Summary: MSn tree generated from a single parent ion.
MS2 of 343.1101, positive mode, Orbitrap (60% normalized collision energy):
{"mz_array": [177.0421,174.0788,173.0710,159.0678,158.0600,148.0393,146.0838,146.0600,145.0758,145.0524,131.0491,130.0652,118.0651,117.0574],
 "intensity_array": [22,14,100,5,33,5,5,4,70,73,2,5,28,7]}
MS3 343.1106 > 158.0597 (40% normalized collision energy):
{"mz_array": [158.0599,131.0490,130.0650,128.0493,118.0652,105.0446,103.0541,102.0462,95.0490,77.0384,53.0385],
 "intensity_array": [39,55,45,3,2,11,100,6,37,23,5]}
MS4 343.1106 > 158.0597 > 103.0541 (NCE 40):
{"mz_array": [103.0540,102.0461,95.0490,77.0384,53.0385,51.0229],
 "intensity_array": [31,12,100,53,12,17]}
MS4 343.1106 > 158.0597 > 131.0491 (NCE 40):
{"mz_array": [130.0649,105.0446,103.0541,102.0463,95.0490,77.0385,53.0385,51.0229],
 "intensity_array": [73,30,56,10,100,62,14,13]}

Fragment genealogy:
C18H19N2O3S+ -(C8H11NO2S)-> C10H8NO+ -(C2HNO)-> C8H7+
C18H19N2O3S+ -(C8H11NO2S)-> C10H8NO+ -(CHN)-> C9H7O+
1. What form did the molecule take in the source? [M+H]+
2. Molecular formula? C18H18N2O3S
3. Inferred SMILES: Cc1ccc(C)c(S(=O)(=O)NCc2ccc(-c3ccco3)nc2)c1
